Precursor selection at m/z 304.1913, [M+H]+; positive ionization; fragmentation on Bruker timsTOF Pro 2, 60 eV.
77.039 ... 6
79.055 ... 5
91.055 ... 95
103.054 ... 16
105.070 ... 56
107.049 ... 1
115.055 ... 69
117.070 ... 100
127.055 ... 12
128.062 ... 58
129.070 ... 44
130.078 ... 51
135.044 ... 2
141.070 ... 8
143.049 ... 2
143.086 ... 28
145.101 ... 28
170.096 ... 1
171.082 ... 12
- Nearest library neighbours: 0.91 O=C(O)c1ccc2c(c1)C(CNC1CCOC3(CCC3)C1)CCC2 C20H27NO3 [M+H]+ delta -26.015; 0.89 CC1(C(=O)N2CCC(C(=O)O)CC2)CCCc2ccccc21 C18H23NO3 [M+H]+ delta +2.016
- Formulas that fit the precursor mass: C18H25NO3 (+1.9 ppm), C13H26ClN5O (+4.7 ppm), C16H22FN5 (-6.3 ppm), C15H29NO3S (-9.2 ppm); 12 CHNOPSFCl formulas within 10 ppm
- Proposed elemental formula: C18H25NO3
- Precursor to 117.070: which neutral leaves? C9H17NO3
- Connectivity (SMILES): CC1(C)CC(NCC2CCCc3ccc(C(=O)O)cc32)CO1
